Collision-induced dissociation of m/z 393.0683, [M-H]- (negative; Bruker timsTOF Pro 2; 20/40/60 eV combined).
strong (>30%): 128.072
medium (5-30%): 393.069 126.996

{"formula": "C18H19ClN2O4S", "precursor_ion": "C18H18ClN2O4S-", "fragments": "128.072 C6H10NO2-; 126.996 C6H4ClO-", "smiles": "O=C(O)C1CCCN(C(=O)Cc2csc(COc3ccc(Cl)cc3)n2)C1"}
